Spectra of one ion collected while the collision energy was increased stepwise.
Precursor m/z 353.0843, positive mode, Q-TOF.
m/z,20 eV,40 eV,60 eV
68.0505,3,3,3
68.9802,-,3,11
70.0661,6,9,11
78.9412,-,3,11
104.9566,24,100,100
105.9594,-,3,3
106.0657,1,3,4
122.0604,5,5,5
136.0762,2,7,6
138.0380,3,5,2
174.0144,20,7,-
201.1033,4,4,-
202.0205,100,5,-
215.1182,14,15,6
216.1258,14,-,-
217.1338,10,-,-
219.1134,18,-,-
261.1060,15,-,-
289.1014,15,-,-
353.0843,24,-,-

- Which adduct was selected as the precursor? [M+H]+
- Fragment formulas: 219.1134 C12H15N2O2+; 217.1338 C13H17N2O+; 216.1258 C13H16N2O+; 215.1182 C13H15N2O+; 202.0205 C7H9ClN3S+; 70.0661 C4H8N+
- What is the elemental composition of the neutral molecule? C15H17ClN4O2S
- Putative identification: 1-[(5-chloro-1,2,3-thiadiazol-4-yl)methyl]-N-(4-methoxyphenyl)pyrrolidine-2-carboxamide
- Any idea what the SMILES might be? COc1ccc(NC(=O)C2CCCN2Cc2nnsc2Cl)cc1
